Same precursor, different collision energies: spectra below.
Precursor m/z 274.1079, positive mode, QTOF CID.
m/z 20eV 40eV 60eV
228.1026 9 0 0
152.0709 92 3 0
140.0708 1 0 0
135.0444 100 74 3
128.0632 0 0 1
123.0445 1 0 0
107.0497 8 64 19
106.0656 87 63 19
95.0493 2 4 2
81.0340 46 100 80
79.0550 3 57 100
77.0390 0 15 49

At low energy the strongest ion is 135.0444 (C8H7O2+), but at high energy 79.0550 (C6H7+) outgrows it.
- Which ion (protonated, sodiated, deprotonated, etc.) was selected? [M+H]+
- Which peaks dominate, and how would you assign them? 152.0709 C8H10NO2+, 135.0444 C8H7O2+, 107.0497 C7H7O+, 106.0656 C7H8N+, 81.0340 C5H5O+, 79.0550 C6H7+, 77.0390 C6H5+
- Proposed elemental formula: C15H15NO4
- What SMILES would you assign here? C(=O)(CCc1ccco1)NC(C(=O)O)c1ccccc1
